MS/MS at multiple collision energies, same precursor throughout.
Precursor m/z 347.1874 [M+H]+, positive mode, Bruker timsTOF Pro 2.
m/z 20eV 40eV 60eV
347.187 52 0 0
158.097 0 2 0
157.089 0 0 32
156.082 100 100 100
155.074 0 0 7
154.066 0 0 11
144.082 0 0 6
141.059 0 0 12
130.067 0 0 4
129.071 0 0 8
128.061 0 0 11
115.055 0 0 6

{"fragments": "157.089 C11H11N+, 156.082 C11H10N+, 154.066 C11H8N+, 141.059 C10H7N+", "formula": "C21H22N4O", "smiles": "Cc1ccc2cc(CNC3CCN(C(=O)c4cccnc4)C3)ccc2n1", "name": "N-[(2-methylquinolin-6-yl)methyl]-1-(pyridine-3-carbonyl)pyrrolidin-3-amine"}
